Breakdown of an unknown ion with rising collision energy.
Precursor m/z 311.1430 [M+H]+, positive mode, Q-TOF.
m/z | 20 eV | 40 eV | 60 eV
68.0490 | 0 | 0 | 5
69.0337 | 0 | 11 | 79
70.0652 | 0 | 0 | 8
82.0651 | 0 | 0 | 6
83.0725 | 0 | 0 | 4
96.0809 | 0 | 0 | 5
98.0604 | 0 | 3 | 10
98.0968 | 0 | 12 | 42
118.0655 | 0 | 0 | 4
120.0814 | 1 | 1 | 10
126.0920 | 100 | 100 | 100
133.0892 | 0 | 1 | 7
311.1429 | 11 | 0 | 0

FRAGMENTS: 126.0920 C7H12NO+, 98.0968 C6H12N+, 98.0604 C5H8NO+, 69.0337 C4H5O+
FORMULA: C15H22N2O3S
SMILES: S(=O)(=O)(CC)c1ccc(NC(C)CN2CCCC2=O)cc1
